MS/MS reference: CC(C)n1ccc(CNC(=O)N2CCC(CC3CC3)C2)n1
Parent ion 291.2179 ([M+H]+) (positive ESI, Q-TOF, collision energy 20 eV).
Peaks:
123.0921 [1.00] = C7H11N2+, 166.0978 [0.50] = C8H12N3O+
126.1281 [0.43] = C8H16N+, 291.2182 [0.28] = C16H27N4O+
248.2124 [0.11], 81.0452 [0.09] = C4H5N2+
152.1074 [0.06] = C9H14NO+
Collision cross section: 176.7
